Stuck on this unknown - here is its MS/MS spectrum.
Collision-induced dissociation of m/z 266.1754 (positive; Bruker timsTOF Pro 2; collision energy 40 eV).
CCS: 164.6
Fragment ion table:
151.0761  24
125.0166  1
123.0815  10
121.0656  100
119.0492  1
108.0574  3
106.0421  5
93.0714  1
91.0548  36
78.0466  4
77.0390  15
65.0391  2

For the [M+H]+ case the neutral comes to 266.1754 - 1.0073 = 265.1681 Da.
Of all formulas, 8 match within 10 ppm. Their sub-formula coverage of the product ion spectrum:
C15H23NO3 +1.2 ppm, 98%
C10H24ClN5O +4.5 ppm, 14%
C9H24N5O2P +5.1 ppm, 7%
C8H20FN7O2 +7.1 ppm, 19%
C13H20FN5 -8.1 ppm, 29%
m/z 121.0656 cannot arise from C13H20FN5, but from C15H23NO3 it is readily C8H9O+.
Top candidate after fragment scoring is C15H23NO3 at +1.2 ppm with RDBE 5.
Given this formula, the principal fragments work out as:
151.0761 C9H11O2+, loss of C6H13NO
123.0815 C8H11O+, loss of C7H13NO2
121.0656 C8H9O+, loss of C7H15NO2
91.0548 C7H7+, loss of C8H17NO3; benzyl/tropylium
77.0390 C6H5+, loss of C9H19NO3; phenyl
Structural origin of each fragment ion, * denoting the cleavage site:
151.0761 *Cc1cc(OC)ccc1OC
Pretty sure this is COc1ccc(OC)c(CNC2CCC(O)CC2)c1 - formula checks out as C15H23NO3.
